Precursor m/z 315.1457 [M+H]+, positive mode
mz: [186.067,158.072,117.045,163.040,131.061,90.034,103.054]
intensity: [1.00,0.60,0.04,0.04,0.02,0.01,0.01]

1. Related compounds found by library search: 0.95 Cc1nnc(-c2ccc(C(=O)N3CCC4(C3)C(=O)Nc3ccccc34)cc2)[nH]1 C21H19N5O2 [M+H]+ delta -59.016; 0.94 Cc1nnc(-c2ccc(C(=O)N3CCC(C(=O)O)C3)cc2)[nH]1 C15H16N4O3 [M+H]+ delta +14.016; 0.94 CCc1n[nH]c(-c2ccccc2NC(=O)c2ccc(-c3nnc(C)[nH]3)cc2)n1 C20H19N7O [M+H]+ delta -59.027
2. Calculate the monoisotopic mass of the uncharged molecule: 314.1379
3. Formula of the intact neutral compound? C16H18N4O3
4. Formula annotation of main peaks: 186.067 C10H8N3O+; 158.072 C9H8N3+
5. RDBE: 10
6. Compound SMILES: Cc1nnc(-c2ccc(C(=O)N3CCCC(C(=O)O)C3)cc2)[nH]1
7. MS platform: Bruker timsTOF Pro 2
8. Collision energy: 40 eV
9. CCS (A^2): 175.9
